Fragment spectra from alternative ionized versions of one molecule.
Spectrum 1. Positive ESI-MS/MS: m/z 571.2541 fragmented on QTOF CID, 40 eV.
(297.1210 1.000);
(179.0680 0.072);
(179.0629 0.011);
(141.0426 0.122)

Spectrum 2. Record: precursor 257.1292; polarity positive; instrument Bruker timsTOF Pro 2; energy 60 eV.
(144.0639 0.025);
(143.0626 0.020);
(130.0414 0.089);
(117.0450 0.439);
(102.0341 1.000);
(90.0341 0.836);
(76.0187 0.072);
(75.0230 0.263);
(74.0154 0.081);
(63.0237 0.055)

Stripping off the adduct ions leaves 274.1324 from 571.2541 as [2M+Na]+, 274.1325 from 257.1292 as [M+H-H2O]+.
1. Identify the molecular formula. C15H18N2O3
2. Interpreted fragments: from the [2M+Na]+ precursor, 297.1210 C15H18N2NaO3+, 179.0680 C8H12NaO3+, 141.0426 C7H6N2Na+
3. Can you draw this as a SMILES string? c1ccc(NC(=O)CC(CC)(CC)C(=O)O)cc1C#N
4. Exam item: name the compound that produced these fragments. 3-[(3-cyanophenyl)carbamoyl]-2,2-diethylpropanoic acid
